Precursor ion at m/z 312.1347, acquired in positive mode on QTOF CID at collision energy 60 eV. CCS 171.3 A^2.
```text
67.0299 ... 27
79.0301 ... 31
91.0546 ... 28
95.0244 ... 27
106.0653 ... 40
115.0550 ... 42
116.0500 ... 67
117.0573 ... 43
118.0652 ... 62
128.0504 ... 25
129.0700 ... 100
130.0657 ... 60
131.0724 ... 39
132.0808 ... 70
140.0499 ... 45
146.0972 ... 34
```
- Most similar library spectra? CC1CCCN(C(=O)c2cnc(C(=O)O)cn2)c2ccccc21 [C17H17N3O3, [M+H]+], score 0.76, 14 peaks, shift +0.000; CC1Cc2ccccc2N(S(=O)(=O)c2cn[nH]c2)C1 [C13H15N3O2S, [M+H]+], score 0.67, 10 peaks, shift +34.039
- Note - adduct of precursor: [M+H]+
- MONOISOTOPIC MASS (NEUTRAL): 311.1270
- What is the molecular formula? C17H17N3O3
- Assign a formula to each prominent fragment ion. 140.0499 C10H6N+; 132.0808 C9H10N+; 130.0657 C9H8N+; 129.0700 C10H9+; 118.0652 C8H8N+; 117.0573 C8H7N+; 116.0500 C8H6N+; 115.0550 C9H7+
- Which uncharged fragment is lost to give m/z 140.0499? C7H12N2O3
- What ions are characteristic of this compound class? 91.0546 = benzyl/tropylium
- Candidate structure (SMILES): O=C(O)c1cnc(C(=O)N2CCCCCc3ccccc32)cn1
